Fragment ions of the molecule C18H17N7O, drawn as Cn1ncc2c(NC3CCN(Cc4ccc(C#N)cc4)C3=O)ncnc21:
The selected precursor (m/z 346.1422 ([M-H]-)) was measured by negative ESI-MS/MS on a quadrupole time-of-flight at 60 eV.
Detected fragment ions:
+++, over 30%:
116.0499 [C8H6N-],121.0507 [C5H5N4-],147.0673 [C7H7N4-],148.0628 [C6H6N5-]
++, 5 to 30%:
90.0102,102.0347 [C7H4N-],106.0290,132.0318 [C5H2N5-],132.0430 [C8H6NO-],133.0390,158.0469 [C7H4N5-],174.0782 [C8H8N5-]
